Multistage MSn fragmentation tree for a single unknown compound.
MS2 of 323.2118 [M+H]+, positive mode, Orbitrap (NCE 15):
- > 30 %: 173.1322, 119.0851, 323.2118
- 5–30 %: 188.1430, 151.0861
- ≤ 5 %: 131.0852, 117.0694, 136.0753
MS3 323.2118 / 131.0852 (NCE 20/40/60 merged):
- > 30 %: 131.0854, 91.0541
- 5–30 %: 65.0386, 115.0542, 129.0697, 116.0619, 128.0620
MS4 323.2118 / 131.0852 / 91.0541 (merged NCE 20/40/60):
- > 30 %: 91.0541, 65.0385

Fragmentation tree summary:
C21H27N2O+, minus C11H16N2O gives C10H11+, minus C3H4 gives C7H7+
formula	C21H26N2O
smiles	CCc1ccc(CC(C)(C)C=NNC(=O)Cc2ccccc2)cc1
name	N'-[3-(4-ethylphenyl)-2,2-dimethylpropylidene]-2-phenylacetohydrazide
